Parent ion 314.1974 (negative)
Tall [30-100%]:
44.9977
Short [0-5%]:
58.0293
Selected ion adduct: [M+HCOO]-
Which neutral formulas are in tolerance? C15H27NO3 (+0.4 ppm)
What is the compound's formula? C15H27NO3
Annotate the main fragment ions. 58.0293 C2H4NO-
SMILES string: CC(NC(=O)CC1(O)CCCCC1)C1CCOCC1
MS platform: Orbitrap ID-X
Collision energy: NCE 60
